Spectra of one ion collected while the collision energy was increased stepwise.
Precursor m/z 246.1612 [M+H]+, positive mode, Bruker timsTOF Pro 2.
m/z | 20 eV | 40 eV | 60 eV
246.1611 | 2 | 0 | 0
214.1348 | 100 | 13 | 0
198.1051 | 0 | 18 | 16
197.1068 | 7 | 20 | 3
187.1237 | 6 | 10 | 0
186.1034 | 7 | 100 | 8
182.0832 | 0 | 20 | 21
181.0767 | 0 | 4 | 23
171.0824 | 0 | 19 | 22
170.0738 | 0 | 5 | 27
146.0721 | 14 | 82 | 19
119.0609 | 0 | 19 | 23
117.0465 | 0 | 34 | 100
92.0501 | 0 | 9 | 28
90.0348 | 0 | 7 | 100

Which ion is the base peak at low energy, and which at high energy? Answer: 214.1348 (C13H16N3+) and 117.0465 (C7H5N2+), respectively.
MS2 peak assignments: 214.1348 C13H16N3+; 198.1051 C12H12N3+; 197.1068 C13H13N2+; 186.1034 C11H12N3+; 182.0832 C12H10N2+; 181.0767 C12H9N2+; 170.0738 C10H8N3+; 146.0721 C8H8N3+. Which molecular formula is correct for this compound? C14H19N3O. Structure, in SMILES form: COC1(C)CCCN(c2nc(C)ccc2C#N)C1.
